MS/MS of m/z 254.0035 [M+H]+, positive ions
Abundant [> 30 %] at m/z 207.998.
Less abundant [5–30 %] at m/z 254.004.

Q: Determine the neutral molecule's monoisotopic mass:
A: 252.9964
Q: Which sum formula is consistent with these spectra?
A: C11H8ClNO2S
Q: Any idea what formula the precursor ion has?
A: C11H9ClNO2S+
Q: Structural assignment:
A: O=C(O)Cc1csc(-c2ccccc2Cl)n1
Q: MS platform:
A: Orbitrap ID-X
Q: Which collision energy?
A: NCE 20
